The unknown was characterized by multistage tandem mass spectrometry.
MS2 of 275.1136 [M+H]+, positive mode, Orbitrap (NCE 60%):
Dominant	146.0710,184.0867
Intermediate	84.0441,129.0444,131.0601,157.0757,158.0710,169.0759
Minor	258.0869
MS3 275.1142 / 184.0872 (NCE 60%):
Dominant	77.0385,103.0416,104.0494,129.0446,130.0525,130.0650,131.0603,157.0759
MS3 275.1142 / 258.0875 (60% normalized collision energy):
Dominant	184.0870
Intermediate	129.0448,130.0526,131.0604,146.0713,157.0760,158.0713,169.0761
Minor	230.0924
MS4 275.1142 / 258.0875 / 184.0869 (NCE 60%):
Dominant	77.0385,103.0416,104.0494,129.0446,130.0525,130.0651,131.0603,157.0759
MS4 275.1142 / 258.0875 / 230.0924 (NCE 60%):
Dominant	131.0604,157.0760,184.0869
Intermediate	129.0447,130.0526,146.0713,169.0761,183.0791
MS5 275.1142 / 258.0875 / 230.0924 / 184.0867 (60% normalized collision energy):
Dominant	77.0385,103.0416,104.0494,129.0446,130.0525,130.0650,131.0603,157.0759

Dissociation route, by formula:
C13H15N4O3+, minus C2H5NO3 gives C11H10N3+
C13H15N4O3+, minus H3N gives C13H12N3O3+, minus C2H2O3 gives C11H10N3+
C13H15N4O3+, minus H3N gives C13H12N3O3+, minus CO gives C12H12N3O2+, minus CH2O2 gives C11H10N3+
{"formula": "C13H14N4O3", "smiles": "NC(=O)CCC(Nc1ncnc2ccccc12)C(=O)O"}
